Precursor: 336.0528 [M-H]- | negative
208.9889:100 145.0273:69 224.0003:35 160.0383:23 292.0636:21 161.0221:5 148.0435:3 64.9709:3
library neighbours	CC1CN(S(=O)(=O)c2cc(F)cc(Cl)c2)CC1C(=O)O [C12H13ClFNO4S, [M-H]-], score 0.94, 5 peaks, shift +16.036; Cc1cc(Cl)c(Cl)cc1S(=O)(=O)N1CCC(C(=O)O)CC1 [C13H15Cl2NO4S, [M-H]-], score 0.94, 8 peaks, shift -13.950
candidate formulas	C13H14F3NO4S (+1.5 ppm), C8H15ClF3N5O2S (+4.1 ppm), C13H18Cl2FN3S (+5.4 ppm), C10H15N3O8S (+6.2 ppm), C11H20Cl2F2NO2P (+7.1 ppm); 93 CHNOPSFCl formulas within 10 ppm
formula	C13H14F3NO4S
fragments	292.0636 C12H13F3NO2S-; 224.0003 C7H5F3NO2S-; 208.9889 C7H4F3O2S-; 148.0435 C5H10NO2S-; 145.0273 C7H4F3-
groups	carboxylic acid; sulfonamide; benzene ring; piperidine; trifluoromethyl
name	1-[3-(trifluoromethyl)benzenesulfonyl]piperidine-4-carboxylic acid
smiles	O=C(O)C1CCN(S(=O)(=O)c2cccc(C(F)(F)F)c2)CC1
instrument	Bruker timsTOF Pro 2
collision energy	40 eV
ccs	172.3
